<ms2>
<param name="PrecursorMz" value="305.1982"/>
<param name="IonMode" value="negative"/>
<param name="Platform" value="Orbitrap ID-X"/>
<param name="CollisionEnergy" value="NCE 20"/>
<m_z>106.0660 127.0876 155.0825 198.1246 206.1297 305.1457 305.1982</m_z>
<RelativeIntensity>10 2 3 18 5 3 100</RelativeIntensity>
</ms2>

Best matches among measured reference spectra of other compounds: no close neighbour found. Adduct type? [M-H]-. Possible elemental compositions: C16H26N4O2 (-0.3 ppm), C16H34OS2 (+1.2 ppm), C9H26N10S (-2.6 ppm), C15H30O6 (+4.0 ppm), C9H23FN10O (+4.7 ppm); 7 CHNOPSFCl formulas within 5 ppm. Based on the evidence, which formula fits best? C16H26N4O2. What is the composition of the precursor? C16H25N4O2-. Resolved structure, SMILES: CC(C)C(N)C(=O)NCC(=O)NCCN(C)c1ccccc1.
